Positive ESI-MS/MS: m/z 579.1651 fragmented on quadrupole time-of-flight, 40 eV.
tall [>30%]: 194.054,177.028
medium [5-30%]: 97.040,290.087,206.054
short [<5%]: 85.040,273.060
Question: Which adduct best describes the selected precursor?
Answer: [2M+H]+
Question: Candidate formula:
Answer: C10H10F3N5O2
Question: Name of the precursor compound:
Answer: N-[(2-oxo-2,3-dihydro-1H-imidazol-4-yl)methyl]-1-(2,2,2-trifluoroethyl)-1H-pyrazole-3-carboxamide
Question: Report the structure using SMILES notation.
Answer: O=C(NCc1c[nH]c(=O)[nH]1)c1ccn(CC(F)(F)F)n1
